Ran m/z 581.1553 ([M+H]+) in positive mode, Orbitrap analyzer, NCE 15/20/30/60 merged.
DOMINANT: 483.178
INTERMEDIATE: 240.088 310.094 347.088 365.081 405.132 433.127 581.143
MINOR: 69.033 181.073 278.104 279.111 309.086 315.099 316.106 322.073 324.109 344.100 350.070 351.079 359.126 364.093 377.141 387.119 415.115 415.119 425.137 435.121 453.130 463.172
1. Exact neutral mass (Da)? 580.1483
2. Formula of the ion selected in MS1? C23H27FN6O9P+
3. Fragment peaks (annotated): 483.178 C23H24FN6O5+; 463.172 C23H23N6O5+; 69.033 C4H5O+
4. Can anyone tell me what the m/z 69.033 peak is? C4H5O+
5. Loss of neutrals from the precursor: H3O4P (phosphoric acid) to 483.178
6. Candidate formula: C23H26FN6O9P
7. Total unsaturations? 14
8. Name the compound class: Benzene and substituted derivatives / Aniline and substituted anilines
9. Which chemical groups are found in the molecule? lactam, methoxy, aniline nitrogen, phosphate, benzene ring, pyridine, pyrimidine
10. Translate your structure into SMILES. COc1cc(Nc2ncc(F)c(Nc3ccc4c(n3)N(COP(=O)(O)O)C(=O)C(C)(C)O4)n2)cc(OC)c1OC
11. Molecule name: Fostamatinib
